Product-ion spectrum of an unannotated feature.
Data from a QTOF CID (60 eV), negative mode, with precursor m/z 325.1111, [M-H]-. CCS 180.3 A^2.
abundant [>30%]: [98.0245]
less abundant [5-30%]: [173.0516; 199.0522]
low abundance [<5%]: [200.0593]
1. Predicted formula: C17H15FN4O2
2. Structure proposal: Cc1cc(F)cc2c(NCCN3C(=O)CCC3=O)c(C#N)cnc12
